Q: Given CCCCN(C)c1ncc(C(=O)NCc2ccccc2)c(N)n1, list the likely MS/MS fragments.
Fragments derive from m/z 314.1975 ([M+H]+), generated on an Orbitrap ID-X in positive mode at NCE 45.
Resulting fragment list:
MZ  norm. int.  assignment
91.0542  14  C7H7+
95.0239  10
113.1072  2
151.0614  19  C6H7N4O+
207.1241  100  C10H15N4O+
258.1352  4  C13H16N5O+
314.1979  7  C17H24N5O+
